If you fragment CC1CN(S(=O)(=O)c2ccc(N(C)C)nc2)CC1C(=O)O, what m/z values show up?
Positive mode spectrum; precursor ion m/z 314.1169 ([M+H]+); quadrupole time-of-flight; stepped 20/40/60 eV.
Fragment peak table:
80.051,4.1 (C5H6N+)
82.066,2.7 (C5H8N+)
94.066,6.2 (C6H8N+)
107.062,6.3 (C6H7N2+)
108.069,4.8 (C6H8N2+)
121.077,19.0 (C7H9N2+)
122.085,28.6 (C7H10N2+)
137.072,5.4
139.087,19.8
185.039,5.3 (C7H9N2O2S+)
187.055,11.0 (C7H11N2O2S+)
314.118,100.0 (C13H20N3O4S+)
